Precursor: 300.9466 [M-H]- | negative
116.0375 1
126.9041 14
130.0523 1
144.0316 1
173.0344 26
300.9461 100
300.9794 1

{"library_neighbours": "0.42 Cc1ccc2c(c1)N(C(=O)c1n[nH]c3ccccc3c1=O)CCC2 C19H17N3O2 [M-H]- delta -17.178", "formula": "C9H7IN2O2", "fragments": "173.0344 C9H5N2O2-, 126.9041 I-", "smiles": "COC(=O)c1cc2[nH]ncc2cc1I", "name": "Methyl 5-iodo-1H-indazole-6-carboxylate", "instrument": "Orbitrap ID-X", "collision_energy": "NCE 20"}
